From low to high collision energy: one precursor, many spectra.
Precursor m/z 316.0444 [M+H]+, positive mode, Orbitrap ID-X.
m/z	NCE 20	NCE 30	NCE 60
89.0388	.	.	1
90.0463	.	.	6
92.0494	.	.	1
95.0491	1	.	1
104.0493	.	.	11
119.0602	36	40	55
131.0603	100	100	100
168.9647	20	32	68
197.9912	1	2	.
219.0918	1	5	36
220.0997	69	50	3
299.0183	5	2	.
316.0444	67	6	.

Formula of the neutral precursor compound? C15H14BrN3
Structure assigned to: 1H-benzimidazol-2-yl-N-(4-bromobenzyl)methanamine
What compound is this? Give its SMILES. c12ccccc1[nH]c(CNCc1ccc(Br)cc1)n2
